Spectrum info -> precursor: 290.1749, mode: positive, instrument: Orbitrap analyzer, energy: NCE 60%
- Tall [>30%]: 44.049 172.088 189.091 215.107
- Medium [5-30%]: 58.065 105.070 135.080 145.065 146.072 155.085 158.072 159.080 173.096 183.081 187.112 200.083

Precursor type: [M+H]+
What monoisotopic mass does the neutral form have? 289.1678
Precursor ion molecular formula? C17H24NO3+
Key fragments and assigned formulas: 215.107 C14H15O2+; 189.091 C12H13O2+; 187.112 C13H15O+; 172.088 C12H12O+; 44.049 C2H6N+
Annotate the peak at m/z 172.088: C12H12O+
Anyone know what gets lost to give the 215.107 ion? C3H9NO
Deduce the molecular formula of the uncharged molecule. C17H23NO3
Determine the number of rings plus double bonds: 7
Name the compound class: Alkaloids and derivatives > Amaryllidaceae alkaloids
Which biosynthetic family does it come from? Alkaloids; Tyrosine alkaloids
Key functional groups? alcohol, methoxy, tertiary amine, benzene ring
What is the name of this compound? Lycoramine
Predicted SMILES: COc1ccc2c3c1OC1CC(O)CCC31CCN(C)C2
